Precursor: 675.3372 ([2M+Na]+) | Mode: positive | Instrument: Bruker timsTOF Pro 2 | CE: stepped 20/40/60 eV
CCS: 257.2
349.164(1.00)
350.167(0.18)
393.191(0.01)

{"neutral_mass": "326.1743", "formula": "C18H22N4O2"}
